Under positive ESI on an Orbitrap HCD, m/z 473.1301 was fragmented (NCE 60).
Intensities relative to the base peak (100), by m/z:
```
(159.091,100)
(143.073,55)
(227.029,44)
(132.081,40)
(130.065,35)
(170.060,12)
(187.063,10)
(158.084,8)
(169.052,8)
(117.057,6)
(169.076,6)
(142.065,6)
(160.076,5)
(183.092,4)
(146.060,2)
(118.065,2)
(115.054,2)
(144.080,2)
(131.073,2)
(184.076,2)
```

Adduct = [M+H]+
Formula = C22H18F6N2O3
Class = Organic acids and derivatives > Carboxylic acids and derivatives > Amino acids, peptides, and analogues
Smiles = C(F)(F)(F)c1cc(COC(=O)C(Cc2c[nH]c3ccccc23)NC(C)=O)cc(C(F)(F)F)c1
